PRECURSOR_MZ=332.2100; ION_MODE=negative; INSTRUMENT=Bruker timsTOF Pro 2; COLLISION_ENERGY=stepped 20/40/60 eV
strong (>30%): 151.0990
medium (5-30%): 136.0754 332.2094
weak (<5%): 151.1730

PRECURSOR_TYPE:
[M-H]-
Chemical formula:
C17H27N5O2
Precursor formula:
C17H26N5O2-
Sum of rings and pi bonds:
7
Candidate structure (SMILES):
CN(C)c1nnc(C)cc1NC(=O)NC(C1CC1)C1CCCCO1
